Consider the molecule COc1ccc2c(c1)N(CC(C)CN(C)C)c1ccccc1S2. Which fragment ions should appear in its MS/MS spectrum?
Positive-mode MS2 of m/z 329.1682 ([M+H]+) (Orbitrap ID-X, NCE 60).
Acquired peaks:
strong (>30%): 58.0648 [C3H8N+]
medium (5-30%): 100.1117 [C6H14N+] 210.0913 [C14H12NO+]
weak (<5%): 42.0337 [C2H4N+] 199.0448 [C12H9NS+] 227.0400 [C13H9NOS+]
